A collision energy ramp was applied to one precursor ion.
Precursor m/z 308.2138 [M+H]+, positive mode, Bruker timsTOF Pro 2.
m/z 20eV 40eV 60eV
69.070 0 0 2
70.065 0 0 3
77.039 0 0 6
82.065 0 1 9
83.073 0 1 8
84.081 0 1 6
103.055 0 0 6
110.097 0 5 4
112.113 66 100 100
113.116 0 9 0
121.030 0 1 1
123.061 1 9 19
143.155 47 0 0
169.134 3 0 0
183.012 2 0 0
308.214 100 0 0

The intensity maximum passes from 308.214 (C17H27FN3O+) at low energy to 112.113 (C7H14N+) at high energy.
FORMULA	C17H26FN3O
SMILES	Cc1ccc(CNC(=O)N(C)CC2CCN(C)CC2)cc1F
